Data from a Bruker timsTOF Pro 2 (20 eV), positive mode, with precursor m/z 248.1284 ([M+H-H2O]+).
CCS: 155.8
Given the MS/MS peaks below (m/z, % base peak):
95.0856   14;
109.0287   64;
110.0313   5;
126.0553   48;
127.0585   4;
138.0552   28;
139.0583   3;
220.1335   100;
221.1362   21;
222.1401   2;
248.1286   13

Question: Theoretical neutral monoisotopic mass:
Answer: 265.1314
Question: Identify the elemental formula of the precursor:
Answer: C14H18NO3+
Question: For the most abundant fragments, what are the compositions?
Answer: 220.1335 C13H18NO2+; 138.0552 C7H8NO2+; 126.0553 C6H8NO2+; 109.0287 C6H5O2+; 95.0856 C7H11+
Question: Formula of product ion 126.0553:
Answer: C6H8NO2+
Question: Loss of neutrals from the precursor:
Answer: CO (carbon monoxide) to 220.1335
Question: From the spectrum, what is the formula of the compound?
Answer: C14H19NO4
Question: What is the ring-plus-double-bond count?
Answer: 6
Question: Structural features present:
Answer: carboxylic acid, amide, furan
Question: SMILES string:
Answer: Cc1ccc(C(=O)NCC2(C(=O)O)CCCCC2)o1
